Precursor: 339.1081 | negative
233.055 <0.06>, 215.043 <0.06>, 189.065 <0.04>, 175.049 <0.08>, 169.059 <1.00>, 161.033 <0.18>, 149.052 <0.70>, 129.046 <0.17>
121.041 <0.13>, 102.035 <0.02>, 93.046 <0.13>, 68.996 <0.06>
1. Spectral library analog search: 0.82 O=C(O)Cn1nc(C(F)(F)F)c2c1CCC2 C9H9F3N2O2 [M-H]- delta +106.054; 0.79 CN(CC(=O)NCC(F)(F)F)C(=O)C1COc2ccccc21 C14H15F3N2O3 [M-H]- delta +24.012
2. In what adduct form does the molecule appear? [M-H]-
3. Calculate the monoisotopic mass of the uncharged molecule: 340.1147
4. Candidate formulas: C7H17ClF4N8O (+1.1 ppm), C15H15F3N4O2 (+2.0 ppm), C11H17N8O3P (-2.2 ppm), C8H12F4N10O (+6.5 ppm), C10H13F5N8 (-8.7 ppm); 78 CHNOPSFCl formulas within 10 ppm
5. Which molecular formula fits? C15H15F3N4O2
6. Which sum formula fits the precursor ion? C15H14F3N4O2-
7. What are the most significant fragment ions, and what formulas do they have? 175.049 C7H6F3N2-, 169.059 C8H7F2N2-, 161.033 C6H4F3N2-, 149.052 C8H6FN2-, 129.046 C8H5N2-, 121.041 C6H5N2O-, 93.046 C5H5N2-, 68.996 CF3-
8. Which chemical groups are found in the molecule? amide; alcohol; pyridine; pyrazole; trifluoromethyl
9. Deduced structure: O=C(Cn1nc(C(F)(F)F)c2c1CCC2)Nc1cnccc1CO
10. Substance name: N-[4-(hydroxymethyl)pyridin-3-yl]-2-[3-(trifluoromethyl)-1H,4H,5H,6H-cyclopenta[c]pyrazol-1-yl]acetamide
11. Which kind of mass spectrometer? Bruker timsTOF Pro 2
12. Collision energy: 40 eV
13. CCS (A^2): 174.9
